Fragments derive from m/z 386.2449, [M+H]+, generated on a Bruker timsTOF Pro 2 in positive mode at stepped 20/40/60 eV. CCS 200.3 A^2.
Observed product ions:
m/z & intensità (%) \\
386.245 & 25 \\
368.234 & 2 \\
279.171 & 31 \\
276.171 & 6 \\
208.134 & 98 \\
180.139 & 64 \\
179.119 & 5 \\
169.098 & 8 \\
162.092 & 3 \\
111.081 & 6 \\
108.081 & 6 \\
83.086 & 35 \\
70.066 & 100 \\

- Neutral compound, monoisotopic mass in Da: 385.2365
- Identify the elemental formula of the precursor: C22H32N3O3+
- Main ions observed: 279.171 C15H23N2O3+; 208.134 C12H18NO2+; 180.139 C11H18NO+; 83.086 C6H11+; 70.066 C4H8N+
- Which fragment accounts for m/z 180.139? C11H18NO+
- Write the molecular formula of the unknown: C22H31N3O3
- Equivalents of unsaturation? 9
- Substructure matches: amide, benzene ring, pyrrolidine
- Identify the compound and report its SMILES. CN(C(=O)CCNC(=O)C1CCCN1C(=O)C1CCCCC1)c1ccccc1
